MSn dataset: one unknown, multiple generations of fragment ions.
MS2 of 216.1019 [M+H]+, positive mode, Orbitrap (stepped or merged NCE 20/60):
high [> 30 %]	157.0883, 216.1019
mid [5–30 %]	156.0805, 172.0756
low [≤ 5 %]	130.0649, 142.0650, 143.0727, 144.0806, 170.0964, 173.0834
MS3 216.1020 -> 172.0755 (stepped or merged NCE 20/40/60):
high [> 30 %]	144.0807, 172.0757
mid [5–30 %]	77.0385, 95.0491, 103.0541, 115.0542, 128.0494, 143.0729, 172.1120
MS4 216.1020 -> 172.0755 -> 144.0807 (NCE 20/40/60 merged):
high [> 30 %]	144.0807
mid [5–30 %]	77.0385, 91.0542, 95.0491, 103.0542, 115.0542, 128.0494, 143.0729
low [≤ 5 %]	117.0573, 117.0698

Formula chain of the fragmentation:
C13H14NO2+ -(C2H4O)-> C11H10NO+ -(CO)-> C10H10N+
Which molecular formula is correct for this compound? C13H13NO2. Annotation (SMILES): CCc1c(C)nc2ccccc2c1C(=O)O. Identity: 3-ethyl-2-methylquinoline-4-carboxylic acid.
